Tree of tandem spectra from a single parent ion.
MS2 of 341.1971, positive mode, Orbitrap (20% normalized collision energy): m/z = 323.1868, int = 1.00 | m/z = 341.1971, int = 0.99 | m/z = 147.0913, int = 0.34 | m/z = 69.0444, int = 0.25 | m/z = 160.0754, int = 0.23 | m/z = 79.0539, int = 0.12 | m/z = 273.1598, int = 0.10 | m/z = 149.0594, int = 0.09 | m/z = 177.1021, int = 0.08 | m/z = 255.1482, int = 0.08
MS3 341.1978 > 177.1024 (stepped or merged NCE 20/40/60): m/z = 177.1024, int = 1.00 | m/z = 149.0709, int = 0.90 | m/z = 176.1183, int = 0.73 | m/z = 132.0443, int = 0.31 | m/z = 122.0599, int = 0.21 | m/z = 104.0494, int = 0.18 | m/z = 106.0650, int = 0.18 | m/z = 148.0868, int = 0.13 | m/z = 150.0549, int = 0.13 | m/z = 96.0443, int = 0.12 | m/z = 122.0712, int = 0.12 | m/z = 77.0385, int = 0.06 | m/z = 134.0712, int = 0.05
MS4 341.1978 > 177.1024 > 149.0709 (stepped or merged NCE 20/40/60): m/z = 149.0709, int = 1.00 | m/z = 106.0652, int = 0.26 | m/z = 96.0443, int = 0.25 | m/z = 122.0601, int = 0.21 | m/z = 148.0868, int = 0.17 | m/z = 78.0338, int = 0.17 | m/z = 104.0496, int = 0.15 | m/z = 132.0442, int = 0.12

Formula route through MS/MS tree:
C19H25N4O2+ -(C9H12N2O)-> C10H13N2O+ -(C2H4)-> C8H9N2O+
{"adduct": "[M+H]+", "formula": "C19H24N4O2", "smiles": "O=C(NC1CC(Cn2cccn2)CC1O)c1ccc(C2CCC2)nc1"}
